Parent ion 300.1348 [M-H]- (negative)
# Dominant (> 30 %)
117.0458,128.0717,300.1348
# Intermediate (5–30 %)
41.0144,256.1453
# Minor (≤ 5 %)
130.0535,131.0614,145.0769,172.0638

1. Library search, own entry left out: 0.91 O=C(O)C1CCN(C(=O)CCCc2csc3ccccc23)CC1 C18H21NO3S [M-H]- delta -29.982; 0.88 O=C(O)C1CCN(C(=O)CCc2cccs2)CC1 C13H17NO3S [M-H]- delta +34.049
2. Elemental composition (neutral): C16H19N3O3
3. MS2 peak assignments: 256.1453 C15H18N3O-, 128.0717 C6H10NO2-, 117.0458 C7H5N2-
4. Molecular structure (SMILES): CC(C(=O)N1CCC(C(=O)O)CC1)n1cnc2ccccc21
5. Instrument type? Orbitrap ID-X, MSn scans merged into one pseudo-MS2
6. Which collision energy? merged NCE 15/20/30/40/60
